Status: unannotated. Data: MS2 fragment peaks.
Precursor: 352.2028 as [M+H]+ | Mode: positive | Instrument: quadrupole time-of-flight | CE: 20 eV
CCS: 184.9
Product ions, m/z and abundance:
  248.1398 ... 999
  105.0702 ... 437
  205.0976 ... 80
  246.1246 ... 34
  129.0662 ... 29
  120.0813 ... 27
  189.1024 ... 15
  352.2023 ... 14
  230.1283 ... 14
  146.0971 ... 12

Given [M+H]+, one obtains M = 352.2028 - 1.0073 = 351.1955 Da.
Within 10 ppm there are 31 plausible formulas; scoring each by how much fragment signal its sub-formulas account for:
C18H26FN3O3 -0.8 ppm, 100%
C21H25N3O2 +2.4 ppm, 100%
C11H23F2N9O2 +3.5 ppm, 99%
C14H22FN9O +6.8 ppm, 100%
C18H29N3O2S -7.2 ppm, 100%
Tied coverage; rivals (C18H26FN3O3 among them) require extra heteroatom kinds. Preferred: C21H25N3O2, +2.4 ppm, RDBE 11.
Interpreting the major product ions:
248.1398 C13H18N3O2+, loss of C8H8
246.1246 C13H16N3O2+, loss of C8H10
205.0976 C11H13N2O2+, loss of C10H13N
105.0702 C8H9+, loss of C13H17N3O2
Fragment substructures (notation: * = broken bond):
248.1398 *N(C)C(=O)C(=O)N1CCN(c2ccccc2)CC1
246.1246 *N(C)C(=O)C(=O)N1CCN(c2ccccc2)CC1
205.0976 *N(*)C(=O)C(=O)N(C)C(C)c1ccccc1
105.0702 *C(C)c1ccccc1
It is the C21H25N3O2 compound drawn as c1cccc(N2CCN(C(=O)C(=O)N(C)C(C)c3ccccc3)CC2)c1.
